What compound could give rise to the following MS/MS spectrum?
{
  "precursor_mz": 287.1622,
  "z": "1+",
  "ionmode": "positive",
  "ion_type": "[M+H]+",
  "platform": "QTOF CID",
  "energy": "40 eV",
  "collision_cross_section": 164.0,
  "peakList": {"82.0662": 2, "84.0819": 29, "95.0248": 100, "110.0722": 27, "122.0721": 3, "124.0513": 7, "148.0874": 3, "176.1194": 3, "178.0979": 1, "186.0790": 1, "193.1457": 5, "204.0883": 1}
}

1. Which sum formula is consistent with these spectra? C14H18N6O
2. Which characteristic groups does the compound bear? amide; aniline nitrogen; piperidine; pyrazole
3. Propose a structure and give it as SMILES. Cc1ccc(NC2CCN(C(=O)c3cc[nH]n3)CC2)nn1
